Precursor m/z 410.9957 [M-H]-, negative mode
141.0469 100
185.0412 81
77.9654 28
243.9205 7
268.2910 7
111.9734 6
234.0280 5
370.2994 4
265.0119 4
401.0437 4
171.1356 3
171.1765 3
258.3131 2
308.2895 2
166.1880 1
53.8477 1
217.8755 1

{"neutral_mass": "412.0027", "formula": "C15H13Cl2F3N2O2S", "fragments": "77.9654 NO2S-", "rdbe": "8", "smiles": "CC(Nc1ccc(S(N)(=O)=O)c(C(F)(F)F)c1)c1ccc(Cl)cc1Cl", "instrument": "Bruker timsTOF Pro 2", "collision_energy": "60 eV", "ccs": "207.9"}
